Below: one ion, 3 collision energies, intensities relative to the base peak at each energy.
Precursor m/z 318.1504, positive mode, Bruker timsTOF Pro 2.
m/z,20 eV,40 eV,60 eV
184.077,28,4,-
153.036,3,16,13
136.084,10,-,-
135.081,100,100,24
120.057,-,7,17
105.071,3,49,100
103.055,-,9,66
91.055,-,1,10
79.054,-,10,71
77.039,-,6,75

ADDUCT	[M+H]+
FORMULA	C18H20FNO3
SMILES	CC(c1ccccc1OC)N(C)C(=O)c1ccc(OC)c(F)c1
